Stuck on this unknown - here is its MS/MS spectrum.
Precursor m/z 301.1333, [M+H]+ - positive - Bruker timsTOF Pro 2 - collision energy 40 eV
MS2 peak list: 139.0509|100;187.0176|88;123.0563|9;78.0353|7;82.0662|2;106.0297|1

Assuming [M+H]+, subtracting the adduct gives 301.1333 - 1.0073 = 300.1260 Da for the neutral.
We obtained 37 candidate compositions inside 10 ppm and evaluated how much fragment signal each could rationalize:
C12H20N4O3S +1.4 ppm, 100%
C12H18ClFN6 -1.8 ppm, 100%
C11H22ClFN2O4 +2.7 ppm, 99%
C10H22FN2O5P +3.3 ppm, 100%
C7H21ClN8OS +4.2 ppm, 96%
Tie-break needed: C12H20N4O3S = C12H18ClFN6 on fragment coverage. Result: C12H20N4O3S (+1.4 ppm, RDBE 5).
Assign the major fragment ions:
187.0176 C6H7N2O3S+, loss of C6H14N2
123.0563 C6H7N2O+, loss of C6H14N2O2S
78.0353 C5H4N+, loss of C7H17N3O3S
Possible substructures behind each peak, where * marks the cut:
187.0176 *S(=O)(=O)c1cc(C(N)=O)n(C)c1
123.0563 *c1cc(C(N)=O)n(C)c1
78.0353 *c1cc(*)n(C)c1
Answer: C12H20N4O3S, CNC1CCCN(S(=O)(=O)c2cc(C(N)=O)n(C)c2)C1
